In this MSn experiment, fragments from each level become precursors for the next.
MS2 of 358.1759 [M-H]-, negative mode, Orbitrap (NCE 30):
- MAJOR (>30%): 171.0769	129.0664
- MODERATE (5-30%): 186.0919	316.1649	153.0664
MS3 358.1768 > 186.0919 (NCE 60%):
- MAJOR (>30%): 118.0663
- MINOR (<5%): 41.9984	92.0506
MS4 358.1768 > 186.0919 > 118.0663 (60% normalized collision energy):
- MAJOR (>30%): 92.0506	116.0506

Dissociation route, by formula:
C19H24N3O4- -(C7H12N2O3)-> C12H12NO- -(C4H4O)-> C8H8N-
Question: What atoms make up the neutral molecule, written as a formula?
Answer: C19H25N3O4
Question: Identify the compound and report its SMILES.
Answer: CC(=O)N1CC(O)CC1C(=O)NC(C)c1ccc(NC(=O)C2CC2)cc1
Question: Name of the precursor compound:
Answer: (2R,4R)-1-acetyl-N-[1-(4-cyclopropaneamidophenyl)ethyl]-4-hydroxypyrrolidine-2-carboxamide
